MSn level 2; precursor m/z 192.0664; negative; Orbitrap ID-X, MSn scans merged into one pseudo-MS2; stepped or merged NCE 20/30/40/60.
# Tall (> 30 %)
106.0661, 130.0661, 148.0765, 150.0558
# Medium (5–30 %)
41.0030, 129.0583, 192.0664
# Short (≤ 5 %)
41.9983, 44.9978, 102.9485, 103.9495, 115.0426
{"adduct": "[M-H]-", "neutral_mass": "193.0739", "formula": "C10H11NO3", "name": "2-Acetamido-3-methylbenzoic acid", "smiles": "CC(=O)Nc1c(C)cccc1C(=O)O"}
